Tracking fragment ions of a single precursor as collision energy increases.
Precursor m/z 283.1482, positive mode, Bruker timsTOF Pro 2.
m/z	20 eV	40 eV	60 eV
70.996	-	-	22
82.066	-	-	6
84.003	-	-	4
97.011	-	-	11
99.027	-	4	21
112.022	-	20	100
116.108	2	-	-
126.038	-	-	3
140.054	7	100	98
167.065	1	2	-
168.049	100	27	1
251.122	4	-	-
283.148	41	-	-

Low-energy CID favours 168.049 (C8H10NOS+), whereas high-energy CID favours 112.022 (C5H6NS+).
ADDUCT	[M+H]+
FORMULA	C14H22N2O2S
SMILES	COCC1CCC1NC(=O)CCCc1csc(C)n1
